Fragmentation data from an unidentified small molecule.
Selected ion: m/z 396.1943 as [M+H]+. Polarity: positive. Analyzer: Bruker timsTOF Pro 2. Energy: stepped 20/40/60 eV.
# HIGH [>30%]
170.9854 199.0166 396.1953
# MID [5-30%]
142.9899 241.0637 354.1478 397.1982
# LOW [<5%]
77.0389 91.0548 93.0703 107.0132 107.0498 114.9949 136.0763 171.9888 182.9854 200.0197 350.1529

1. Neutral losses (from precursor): C3H6 (propene) to 354.1478, C2H6O (ethanol) to 350.1529
2. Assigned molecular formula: C21H30ClNO4
3. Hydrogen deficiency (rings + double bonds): 7
4. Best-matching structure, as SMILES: CCCOc1c(Cl)cc(C(=O)N2CCC3(CC(OCC)C3)C2)cc1OCC
5. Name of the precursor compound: 6-(3-chloro-5-ethoxy-4-propoxybenzoyl)-2-ethoxy-6-azaspiro[3.4]octane
